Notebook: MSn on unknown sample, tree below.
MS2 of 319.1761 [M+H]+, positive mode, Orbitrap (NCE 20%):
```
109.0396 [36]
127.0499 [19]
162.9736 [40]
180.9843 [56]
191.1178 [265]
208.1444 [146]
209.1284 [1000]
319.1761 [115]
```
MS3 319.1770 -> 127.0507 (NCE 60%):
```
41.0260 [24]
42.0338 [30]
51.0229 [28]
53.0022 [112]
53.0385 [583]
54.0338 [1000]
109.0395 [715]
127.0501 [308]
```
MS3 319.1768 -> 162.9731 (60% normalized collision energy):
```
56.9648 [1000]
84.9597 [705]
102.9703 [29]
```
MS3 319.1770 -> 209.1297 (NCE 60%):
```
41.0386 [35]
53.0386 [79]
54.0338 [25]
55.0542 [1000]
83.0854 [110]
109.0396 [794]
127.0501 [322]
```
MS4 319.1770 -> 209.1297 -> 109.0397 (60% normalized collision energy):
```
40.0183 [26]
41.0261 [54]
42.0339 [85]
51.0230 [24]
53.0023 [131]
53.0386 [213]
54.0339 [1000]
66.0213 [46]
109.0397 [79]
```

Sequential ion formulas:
C16H23N4O3+ -(C11H16N2O)-> C5H7N2O2+
Formula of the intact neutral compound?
C16H22N4O3
Compound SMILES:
C(=O)(NC1CCC(=O)NC1=O)c1cc(C)n(C2CCCCC2)n1
